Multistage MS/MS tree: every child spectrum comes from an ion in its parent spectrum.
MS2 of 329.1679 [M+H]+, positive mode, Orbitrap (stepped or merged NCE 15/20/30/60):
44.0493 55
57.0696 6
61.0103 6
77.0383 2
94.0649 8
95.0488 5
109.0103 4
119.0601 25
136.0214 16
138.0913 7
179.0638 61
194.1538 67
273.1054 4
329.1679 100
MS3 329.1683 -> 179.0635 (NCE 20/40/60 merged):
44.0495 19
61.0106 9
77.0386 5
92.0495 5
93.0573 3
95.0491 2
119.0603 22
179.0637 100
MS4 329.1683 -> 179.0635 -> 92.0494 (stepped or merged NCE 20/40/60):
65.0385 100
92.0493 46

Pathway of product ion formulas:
C19H25N2OS+ -(C10H14O)-> C9H11N2S+ -(C3H5NS)-> C6H6N+
Molecular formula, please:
C19H24N2OS
Structure, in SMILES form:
CC(C)(C)c1ccc(OCCNC(=S)Nc2ccccc2)cc1
